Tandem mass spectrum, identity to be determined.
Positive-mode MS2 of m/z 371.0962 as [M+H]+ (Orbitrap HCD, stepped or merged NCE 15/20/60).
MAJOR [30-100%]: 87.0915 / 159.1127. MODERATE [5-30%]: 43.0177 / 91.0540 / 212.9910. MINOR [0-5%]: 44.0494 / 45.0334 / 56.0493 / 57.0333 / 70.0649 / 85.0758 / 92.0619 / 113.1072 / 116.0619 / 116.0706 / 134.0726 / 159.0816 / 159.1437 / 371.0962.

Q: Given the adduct [M+H]+, what is the neutral mass? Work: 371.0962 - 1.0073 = 370.0889 Da.
Allowing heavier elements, C16H23BrN2O3 fits at -0.8 ppm (RDBE 6).
Formulas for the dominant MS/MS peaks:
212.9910 C9H10BrO+, loss of C7H14N2O2
159.1127 C7H15N2O2+, loss of C9H9BrO
116.0619 C9H8+, loss of C7H16BrN2O3
113.1072 C6H13N2+, loss of C10H11BrO3
87.0915 C4H11N2+, loss of C12H13BrO3
45.0334 C2H5O+, loss of C14H19BrN2O2
43.0177 C2H3O+, loss of C14H21BrN2O2
It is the C16H23BrN2O3 compound drawn as CC(O)C(=O)N1CCN(C(C)(CO)c2ccc(Br)cc2)CC1.
